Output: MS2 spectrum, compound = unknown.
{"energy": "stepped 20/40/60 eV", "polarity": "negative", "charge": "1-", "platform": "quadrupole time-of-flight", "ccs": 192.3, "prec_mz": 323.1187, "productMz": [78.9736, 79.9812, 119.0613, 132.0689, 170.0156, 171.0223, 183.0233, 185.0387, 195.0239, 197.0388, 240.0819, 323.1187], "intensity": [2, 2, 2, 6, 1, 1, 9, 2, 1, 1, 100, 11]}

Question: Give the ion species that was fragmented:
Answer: [M-H]-
Question: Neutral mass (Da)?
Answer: 324.1256
Question: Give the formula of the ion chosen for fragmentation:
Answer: C14H19N4O3S-
Question: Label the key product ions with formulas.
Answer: 240.0819 C10H14N3O2S-; 183.0233 C7H7N2O2S-
Question: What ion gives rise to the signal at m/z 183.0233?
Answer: C7H7N2O2S-
Question: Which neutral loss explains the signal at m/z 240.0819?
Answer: C4H5NO
Question: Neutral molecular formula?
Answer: C14H20N4O3S
Question: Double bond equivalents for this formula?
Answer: 7
Question: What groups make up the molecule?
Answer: aniline nitrogen; sulfonamide; urea; benzene ring; piperazine
Question: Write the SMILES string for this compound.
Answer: NS(=O)(=O)c1ccc(N2CCN(C(=O)NC3CC3)CC2)cc1
